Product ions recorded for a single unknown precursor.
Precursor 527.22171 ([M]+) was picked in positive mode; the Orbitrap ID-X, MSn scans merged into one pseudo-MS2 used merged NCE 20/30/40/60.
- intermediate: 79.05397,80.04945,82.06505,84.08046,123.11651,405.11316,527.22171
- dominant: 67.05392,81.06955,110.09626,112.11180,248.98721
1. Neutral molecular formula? C30H37Cl2N2O2+
2. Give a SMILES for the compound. CC[N+]1(CC2=CCCCCCC2)CCC(NC(=O)C2c3cc(Cl)ccc3Oc3ccc(Cl)cc32)CC1
